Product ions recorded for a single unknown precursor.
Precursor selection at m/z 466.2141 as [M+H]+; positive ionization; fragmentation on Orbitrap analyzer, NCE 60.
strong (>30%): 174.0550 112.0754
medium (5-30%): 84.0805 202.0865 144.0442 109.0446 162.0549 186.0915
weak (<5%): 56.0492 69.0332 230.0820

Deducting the [M+H]+ adduct from the precursor gives 466.2141 - 1.0073 = 465.2068 Da.
A 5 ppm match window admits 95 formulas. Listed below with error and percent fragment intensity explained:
C26H28FN3O4 +0.9 ppm, 100%
C23H29F2N3O5 -1.5 ppm, 100%
C16H26F3N9O4 +1.8 ppm, 100%
NOTE: C26H28FN3O4 and C23H29F2N3O5 tie on coverage -> reporting C26H28FN3O4 (+0.9 ppm, RDBE 14)
Fragment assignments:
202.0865 C12H12NO2+, loss of C14H17FN2O2
174.0550 C10H8NO2+, loss of C16H21FN2O2
144.0442 C9H6NO+, loss of C17H23FN2O3
112.0754 C6H10NO+, loss of C20H19FN2O3
84.0805 C5H10N+, loss of C21H19FN2O4; tetrahydropyridinium (piperidine type)
Substructures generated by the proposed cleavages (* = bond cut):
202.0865 *CCCN1C(=O)c2ccc(C)cc2C1=O
174.0550 *CN1C(=O)c2ccc(C)cc2C1=O
84.0805 *C1CCN(*)CC1
Assigned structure Cc1ccc2c(c1)C(=O)N(CCCC(=O)N1CCC(C(=O)NCc3ccc(F)cc3)CC1)C2=O; molecular formula C26H28FN3O4.
